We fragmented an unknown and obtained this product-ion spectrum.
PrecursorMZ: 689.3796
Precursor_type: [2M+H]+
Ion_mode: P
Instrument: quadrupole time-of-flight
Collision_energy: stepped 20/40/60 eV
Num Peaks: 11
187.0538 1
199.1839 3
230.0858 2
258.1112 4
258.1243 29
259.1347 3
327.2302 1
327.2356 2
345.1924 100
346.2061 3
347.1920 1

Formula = C18H24N4O3
Smiles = Cc1nnc(-c2cccc(C(=O)NC(C)CCN3CCOCC3)c2)o1
